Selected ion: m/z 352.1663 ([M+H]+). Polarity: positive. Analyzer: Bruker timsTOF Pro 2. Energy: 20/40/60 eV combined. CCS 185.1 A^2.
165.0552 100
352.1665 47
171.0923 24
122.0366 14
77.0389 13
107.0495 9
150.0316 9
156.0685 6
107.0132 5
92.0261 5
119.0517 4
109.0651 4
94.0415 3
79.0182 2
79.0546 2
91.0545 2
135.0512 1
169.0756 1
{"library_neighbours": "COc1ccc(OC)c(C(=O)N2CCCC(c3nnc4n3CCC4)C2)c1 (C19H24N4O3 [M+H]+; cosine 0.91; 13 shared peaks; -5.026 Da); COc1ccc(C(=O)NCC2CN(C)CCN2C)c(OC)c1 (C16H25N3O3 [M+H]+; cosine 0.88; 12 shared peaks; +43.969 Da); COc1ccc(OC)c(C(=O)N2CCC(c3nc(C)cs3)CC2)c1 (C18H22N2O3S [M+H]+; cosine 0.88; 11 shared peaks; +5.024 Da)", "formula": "C20H21N3O3", "fragments": "171.0923 C11H11N2+; 165.0552 C9H9O3+; 77.0389 C6H5+", "smiles": "COc1ccc(OC)c(C(=O)N2CCCC2c2nc3ccccc3[nH]2)c1", "name": "2-[1-(2,5-dimethoxybenzoyl)pyrrolidin-2-yl]-1H-1,3-benzodiazole"}
